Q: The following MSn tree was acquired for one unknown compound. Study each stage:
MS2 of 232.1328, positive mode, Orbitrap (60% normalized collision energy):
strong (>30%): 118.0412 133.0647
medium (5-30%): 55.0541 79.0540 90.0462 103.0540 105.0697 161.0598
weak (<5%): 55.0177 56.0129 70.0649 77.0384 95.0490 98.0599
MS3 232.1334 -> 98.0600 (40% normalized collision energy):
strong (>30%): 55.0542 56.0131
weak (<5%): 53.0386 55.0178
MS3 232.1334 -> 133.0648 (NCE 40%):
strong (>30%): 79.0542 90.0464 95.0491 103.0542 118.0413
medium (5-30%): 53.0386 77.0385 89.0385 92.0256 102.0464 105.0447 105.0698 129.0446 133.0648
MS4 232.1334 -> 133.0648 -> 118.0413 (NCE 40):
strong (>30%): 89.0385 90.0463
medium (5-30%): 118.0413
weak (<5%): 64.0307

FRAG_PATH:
C14H18NO2+ -(C9H10O)-> C5H8NO+
C14H18NO2+ -(C5H9NO)-> C9H9O+ -(CH3)-> C8H6O+
Fragmented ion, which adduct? [M+H]+
What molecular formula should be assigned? C14H17NO2
Predicted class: Cinnamic acids and derivatives
SMILES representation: COc1ccc(C=CC(=O)N2CCCC2)cc1
What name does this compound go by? Piperlotine A
It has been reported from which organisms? Piper sarmentosum, Piper lolot
